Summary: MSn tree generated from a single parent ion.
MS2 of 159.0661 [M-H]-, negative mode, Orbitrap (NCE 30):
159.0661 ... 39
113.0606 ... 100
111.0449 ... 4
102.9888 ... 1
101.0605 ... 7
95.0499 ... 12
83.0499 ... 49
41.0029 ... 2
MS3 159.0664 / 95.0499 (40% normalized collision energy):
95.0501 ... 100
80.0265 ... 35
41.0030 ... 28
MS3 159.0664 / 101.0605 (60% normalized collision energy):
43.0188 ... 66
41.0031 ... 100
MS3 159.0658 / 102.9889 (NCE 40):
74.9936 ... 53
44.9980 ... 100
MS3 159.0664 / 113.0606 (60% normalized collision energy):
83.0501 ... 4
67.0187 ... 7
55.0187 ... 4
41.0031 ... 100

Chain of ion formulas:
C7H11O4-, minus CH4O3 gives C6H7O-
C7H11O4-, minus C2H2O2 gives C5H9O2-
C7H11O4-, minus CH2O2 gives C6H9O2-
FORMULA: C7H12O4
NAME: 2-hydroxy-2-(oxolan-3-yl)propanoic acid
SMILES: CC(O)(C(=O)O)C1CCOC1
